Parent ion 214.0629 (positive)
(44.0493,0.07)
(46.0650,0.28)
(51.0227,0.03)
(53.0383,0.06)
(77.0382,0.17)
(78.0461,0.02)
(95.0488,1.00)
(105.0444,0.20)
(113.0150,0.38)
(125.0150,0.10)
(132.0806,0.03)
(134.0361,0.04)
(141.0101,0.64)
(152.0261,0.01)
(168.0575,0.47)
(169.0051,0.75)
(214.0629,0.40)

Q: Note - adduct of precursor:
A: [M+H]+
Q: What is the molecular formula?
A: C10H12ClNO2
Q: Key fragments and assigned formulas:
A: 169.0051 C8H6ClO2+, 168.0575 C9H11ClN+, 141.0101 C7H6ClO+
Q: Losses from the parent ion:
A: C2H7N (dimethylamine or ethylamine) to 169.0051, CH2O2 (formic acid (or H2O + CO)) to 168.0575
Q: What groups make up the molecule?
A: carboxylic acid; tertiary amine; benzene ring; aryl chloride
Q: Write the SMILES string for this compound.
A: N(C)(C)C(C(=O)O)c1ccccc1Cl
Q: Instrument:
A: Orbitrap ID-X
Q: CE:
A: merged NCE 20/30/60
